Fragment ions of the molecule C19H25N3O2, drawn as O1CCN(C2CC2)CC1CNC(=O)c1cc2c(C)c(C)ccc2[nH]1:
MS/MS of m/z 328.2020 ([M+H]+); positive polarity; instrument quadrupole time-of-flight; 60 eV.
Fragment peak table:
Abundant: [117.0702, 144.0812 [C10H10N+]]
Less abundant: [115.0546 [C9H7+], 172.0763 [C11H10NO+]]
Low abundance: [91.0544 [C7H7+], 131.0731 [C9H9N+]]
CCS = 192.5
